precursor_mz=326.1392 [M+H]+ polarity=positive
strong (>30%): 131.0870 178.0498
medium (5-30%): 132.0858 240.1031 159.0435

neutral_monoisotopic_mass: 325.1314
Formula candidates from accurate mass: C12H25ClN3O3P (-0.9 ppm), C19H19NO4 (+1.6 ppm), C20H15N5 (-2.5 ppm), C9H17F6N5O (-5.6 ppm), C13H24ClNO6 (+8.3 ppm); 45 CHNOPSFCl formulas within 10 ppm
Molecular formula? C19H19NO4
Exercise: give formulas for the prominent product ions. 178.0498 C9H8NO3+; 159.0435 C10H7O2+; 131.0870 C10H11+
Which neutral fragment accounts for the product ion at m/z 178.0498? C10H12O
Inferred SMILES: O=C(O)c1ccc(CNC(=O)C2CCOC2c2ccccc2)cc1
MS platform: Bruker timsTOF Pro 2
Which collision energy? 20 eV
Collision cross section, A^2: 256.9
